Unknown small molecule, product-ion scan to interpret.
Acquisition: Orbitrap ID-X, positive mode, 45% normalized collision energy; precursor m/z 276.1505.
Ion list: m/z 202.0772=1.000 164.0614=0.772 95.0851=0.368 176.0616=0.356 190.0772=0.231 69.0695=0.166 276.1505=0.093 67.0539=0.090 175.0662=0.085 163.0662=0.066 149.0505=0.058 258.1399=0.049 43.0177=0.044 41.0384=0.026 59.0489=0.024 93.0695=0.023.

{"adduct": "[M+H]+", "neutral_mass": "275.1434", "precursor_ion": "C15H19FN3O+", "formula": "C15H18FN3O", "rdbe": "8", "groups": "aniline nitrogen, benzene ring, pyrimidine, aryl fluoride", "smiles": "CC1(C)CCC(CNc2ncnc3ccc(F)cc23)O1"}
